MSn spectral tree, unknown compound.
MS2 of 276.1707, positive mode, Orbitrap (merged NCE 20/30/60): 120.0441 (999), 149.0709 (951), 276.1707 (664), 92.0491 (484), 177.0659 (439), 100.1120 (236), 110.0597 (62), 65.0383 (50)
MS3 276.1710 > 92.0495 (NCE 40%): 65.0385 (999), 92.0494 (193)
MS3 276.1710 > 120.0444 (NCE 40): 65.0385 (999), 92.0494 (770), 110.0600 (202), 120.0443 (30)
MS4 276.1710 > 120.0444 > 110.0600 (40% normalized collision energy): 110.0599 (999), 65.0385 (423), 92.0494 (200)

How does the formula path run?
C15H22N3O2+ -(C9H16N2O2)-> C6H6N+
C15H22N3O2+ -(C8H16N2O)-> C7H6NO+
What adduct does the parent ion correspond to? [M+H]+. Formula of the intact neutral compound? C15H21N3O2. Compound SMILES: Cc1ncccc1C(=O)NCC(=O)NC1CCCCC1.
